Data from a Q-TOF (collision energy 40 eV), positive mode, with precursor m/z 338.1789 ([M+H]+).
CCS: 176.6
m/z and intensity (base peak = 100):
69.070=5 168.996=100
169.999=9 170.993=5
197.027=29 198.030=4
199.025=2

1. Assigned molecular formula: C18H27NO3S
2. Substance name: N-(1-cyclohexylethyl)-2-(ethanesulfonyl)-N-methylbenzamide
3. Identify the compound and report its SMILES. CCS(=O)(=O)c1ccccc1C(=O)N(C)C(C)C1CCCCC1
